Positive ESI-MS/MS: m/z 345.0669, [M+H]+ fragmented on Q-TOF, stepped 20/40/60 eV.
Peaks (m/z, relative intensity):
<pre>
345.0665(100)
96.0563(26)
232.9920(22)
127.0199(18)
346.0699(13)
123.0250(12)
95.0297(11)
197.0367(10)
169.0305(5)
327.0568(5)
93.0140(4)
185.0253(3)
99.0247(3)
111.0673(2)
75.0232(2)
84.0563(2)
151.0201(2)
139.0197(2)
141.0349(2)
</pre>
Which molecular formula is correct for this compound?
C12H13FN4O5S
Assigned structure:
Cn1ncnc1CNS(=O)(=O)c1ccc(OCC(=O)O)c(F)c1
